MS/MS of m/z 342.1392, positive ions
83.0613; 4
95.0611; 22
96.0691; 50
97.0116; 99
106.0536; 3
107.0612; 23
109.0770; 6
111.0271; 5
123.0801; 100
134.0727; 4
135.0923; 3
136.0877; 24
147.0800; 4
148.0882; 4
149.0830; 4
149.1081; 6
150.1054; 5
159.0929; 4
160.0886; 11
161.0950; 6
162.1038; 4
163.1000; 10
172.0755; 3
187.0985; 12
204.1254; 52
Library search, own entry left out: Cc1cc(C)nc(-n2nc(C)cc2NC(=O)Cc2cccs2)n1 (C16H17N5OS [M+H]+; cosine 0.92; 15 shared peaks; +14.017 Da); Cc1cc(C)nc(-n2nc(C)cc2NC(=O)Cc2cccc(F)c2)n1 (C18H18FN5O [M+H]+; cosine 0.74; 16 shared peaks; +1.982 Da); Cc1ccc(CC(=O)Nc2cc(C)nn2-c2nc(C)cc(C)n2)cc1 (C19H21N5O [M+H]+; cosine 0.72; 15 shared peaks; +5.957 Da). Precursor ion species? [M+H]+. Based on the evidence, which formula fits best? C17H19N5OS. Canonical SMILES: Cc1cc(C)nc(-n2nc(C)cc2NC(=O)CCc2cccs2)n1. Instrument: Bruker timsTOF Pro 2. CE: 60 eV. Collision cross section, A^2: 177.3.
